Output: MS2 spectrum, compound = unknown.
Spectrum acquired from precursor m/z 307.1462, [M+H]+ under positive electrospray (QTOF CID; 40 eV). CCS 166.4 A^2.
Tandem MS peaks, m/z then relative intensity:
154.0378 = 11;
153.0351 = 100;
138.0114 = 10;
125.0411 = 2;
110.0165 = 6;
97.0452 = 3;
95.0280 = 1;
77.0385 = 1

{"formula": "C16H19FN2O3", "name": "(4aR,7aS)-1-(2-fluoro-6-methoxybenzoyl)-6-methyl-octahydro-1H-pyrrolo[3,4-b]pyridin-5-one", "smiles": "COc1cccc(F)c1C(=O)N1CCCC2C(=O)N(C)CC21"}
